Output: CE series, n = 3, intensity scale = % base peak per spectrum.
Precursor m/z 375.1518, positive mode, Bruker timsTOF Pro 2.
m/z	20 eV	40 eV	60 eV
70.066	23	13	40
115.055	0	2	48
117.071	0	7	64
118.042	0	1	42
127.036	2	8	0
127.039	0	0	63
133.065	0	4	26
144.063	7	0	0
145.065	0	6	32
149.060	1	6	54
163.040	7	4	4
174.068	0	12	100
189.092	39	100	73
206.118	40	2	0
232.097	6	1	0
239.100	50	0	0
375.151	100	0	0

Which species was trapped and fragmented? [M+H]+. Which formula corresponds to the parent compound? C20H20F2N2O3. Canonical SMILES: c12c(cccc1C1CCCN1C(=O)NCc1cc(F)ccc1F)OCCO2.
